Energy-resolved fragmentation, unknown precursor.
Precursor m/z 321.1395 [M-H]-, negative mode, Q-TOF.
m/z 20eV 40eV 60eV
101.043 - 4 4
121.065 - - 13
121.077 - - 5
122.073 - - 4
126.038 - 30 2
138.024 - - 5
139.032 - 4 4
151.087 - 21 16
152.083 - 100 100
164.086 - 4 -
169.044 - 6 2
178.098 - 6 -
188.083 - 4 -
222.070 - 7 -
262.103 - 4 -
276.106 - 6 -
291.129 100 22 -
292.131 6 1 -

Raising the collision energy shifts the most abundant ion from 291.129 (C14H19N4OS-) to 152.083 (C7H10N3O-).
Fragment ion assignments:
291.129 C14H19N4OS-, 152.083 C7H10N3O-, 151.087 C8H11N2O-, 126.038 C6H8NS-
Identify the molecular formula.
C15H22N4O2S
Propose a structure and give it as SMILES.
c1(NC(CO)c2csc(C(C)C)n2)cc(C)nc(COC)n1
